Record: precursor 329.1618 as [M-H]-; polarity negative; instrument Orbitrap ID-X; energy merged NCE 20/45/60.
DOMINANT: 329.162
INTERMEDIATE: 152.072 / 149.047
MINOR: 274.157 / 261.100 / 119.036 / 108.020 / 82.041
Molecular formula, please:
C17H22N4O3
SMILES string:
CC(C1CC1)n1nccc1NC(=O)c1coc(C2CCOCC2)n1
